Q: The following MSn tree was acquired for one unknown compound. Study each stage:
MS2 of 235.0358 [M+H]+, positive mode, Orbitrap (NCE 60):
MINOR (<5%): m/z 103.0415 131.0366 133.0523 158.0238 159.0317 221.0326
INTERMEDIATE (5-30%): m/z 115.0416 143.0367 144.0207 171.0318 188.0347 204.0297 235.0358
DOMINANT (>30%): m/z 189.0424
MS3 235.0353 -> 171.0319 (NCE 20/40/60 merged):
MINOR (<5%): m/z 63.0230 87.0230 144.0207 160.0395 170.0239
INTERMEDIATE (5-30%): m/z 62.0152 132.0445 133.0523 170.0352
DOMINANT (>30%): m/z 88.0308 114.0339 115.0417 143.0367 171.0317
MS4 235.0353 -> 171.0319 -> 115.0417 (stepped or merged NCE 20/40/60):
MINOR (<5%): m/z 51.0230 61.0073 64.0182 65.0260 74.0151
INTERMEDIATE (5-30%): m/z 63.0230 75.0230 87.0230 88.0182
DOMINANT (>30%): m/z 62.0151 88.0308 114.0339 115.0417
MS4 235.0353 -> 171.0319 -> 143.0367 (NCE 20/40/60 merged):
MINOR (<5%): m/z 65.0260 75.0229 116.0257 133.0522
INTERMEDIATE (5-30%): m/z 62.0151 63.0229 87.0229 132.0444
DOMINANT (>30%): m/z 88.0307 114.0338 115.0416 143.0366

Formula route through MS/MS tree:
C10H7N2O5+ -(H2NO3)-> C10H5NO2+ -(C2O2)-> C8H5N+
C10H7N2O5+ -(H2NO3)-> C10H5NO2+ -(CO)-> C9H5NO+
Q: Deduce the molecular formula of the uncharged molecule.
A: C10H6N2O5
Q: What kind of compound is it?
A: Organoheterocyclic compounds > Quinolines and derivatives > Quinoline carboxylic acids
Q: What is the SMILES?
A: O=C(O)c1c[nH]c2c([N+](=O)[O-])cccc2c1=O
